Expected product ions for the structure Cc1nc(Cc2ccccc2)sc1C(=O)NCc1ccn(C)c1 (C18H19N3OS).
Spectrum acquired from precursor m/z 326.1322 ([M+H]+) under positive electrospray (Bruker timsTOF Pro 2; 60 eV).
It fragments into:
Peak: 72.0028, Intensity: 77
Peak: 78.0336, Intensity: 78
Peak: 91.0546, Intensity: 176
Peak: 93.0574, Intensity: 95
Peak: 94.0655, Intensity: 999
Peak: 112.0219, Intensity: 291
Peak: 127.0328, Intensity: 73
Peak: 155.0282, Intensity: 74
Ion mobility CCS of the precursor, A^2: 186.1
